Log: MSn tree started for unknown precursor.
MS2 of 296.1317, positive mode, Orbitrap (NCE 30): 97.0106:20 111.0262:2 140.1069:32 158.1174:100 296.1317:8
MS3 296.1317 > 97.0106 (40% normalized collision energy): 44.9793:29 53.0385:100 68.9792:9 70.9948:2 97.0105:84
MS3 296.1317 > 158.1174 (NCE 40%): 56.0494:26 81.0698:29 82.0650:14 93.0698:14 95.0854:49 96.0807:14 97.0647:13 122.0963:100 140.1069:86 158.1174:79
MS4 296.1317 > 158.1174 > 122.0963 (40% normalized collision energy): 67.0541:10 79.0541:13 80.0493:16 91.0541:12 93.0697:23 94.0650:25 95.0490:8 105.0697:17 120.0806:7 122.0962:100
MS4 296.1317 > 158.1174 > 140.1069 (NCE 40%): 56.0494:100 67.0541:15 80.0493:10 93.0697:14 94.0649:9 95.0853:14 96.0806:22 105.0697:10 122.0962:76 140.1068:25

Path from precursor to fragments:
C15H22NO3S+ -(C10H17NO3)-> C5H5S+
C15H22NO3S+ -(C7H6OS)-> C8H16NO2+ -(H4O2)-> C8H12N+
C15H22NO3S+ -(C7H6OS)-> C8H16NO2+ -(H2O)-> C8H14NO+
Question: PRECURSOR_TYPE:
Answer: [M+H]+
Question: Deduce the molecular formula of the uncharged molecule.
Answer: C15H21NO3S
Question: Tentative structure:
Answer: O=C(O)CCC1CCN(C(=O)CCc2cccs2)CC1
